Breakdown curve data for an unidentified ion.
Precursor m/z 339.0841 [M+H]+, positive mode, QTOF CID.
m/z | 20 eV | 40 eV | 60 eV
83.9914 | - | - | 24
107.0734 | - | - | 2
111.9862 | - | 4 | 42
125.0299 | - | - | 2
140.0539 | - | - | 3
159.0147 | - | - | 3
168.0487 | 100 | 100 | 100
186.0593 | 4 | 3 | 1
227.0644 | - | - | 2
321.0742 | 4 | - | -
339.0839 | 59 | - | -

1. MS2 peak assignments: 168.0487 C8H10NOS+, 111.9862 C4H2NOS+, 83.9914 C3H2NS+
2. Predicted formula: C15H18N2O3S2
3. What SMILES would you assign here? CC(C)(C)c1nc(C(=O)Nc2ccccc2S(C)(=O)=O)cs1
